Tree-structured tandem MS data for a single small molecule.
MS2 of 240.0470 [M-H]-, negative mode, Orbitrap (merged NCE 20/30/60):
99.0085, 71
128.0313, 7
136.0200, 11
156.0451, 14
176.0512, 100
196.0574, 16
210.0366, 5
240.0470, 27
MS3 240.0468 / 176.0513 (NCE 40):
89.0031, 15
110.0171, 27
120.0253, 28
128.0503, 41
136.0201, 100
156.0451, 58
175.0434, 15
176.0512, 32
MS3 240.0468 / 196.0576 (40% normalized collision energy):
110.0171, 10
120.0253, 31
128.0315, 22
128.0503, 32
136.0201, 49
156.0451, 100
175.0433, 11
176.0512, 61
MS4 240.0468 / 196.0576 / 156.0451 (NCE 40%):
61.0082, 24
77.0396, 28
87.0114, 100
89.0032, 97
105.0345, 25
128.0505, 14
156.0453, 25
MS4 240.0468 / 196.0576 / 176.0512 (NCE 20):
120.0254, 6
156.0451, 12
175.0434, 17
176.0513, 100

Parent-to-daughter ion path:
C11H8F2NO3-, minus CHFO2 gives C10H7FNO-
C11H8F2NO3-, minus CO2 gives C10H8F2NO-, minus F2H2 gives C10H6NO-
C11H8F2NO3-, minus CO2 gives C10H8F2NO-, minus FH gives C10H7FNO-
Formula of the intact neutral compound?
C11H9F2NO3
Q: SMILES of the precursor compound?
O=C(O)C1CC(=O)N(c2ccc(F)cc2F)C1
Common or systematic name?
1-(2,4-difluorophenyl)-5-oxopyrrolidine-3-carboxylic acid
